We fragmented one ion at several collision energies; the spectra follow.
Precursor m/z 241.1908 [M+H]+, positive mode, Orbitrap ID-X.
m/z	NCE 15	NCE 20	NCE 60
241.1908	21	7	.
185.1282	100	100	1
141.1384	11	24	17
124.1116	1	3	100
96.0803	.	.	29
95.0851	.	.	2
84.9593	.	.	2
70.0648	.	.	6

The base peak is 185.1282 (C9H17N2O2+) when the collision energy is low and 124.1116 (C8H14N+) when it is high.
State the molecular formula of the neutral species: C13H24N2O2. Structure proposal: CC(C)(C)OC(=O)N1CCCC12CCCNC2.
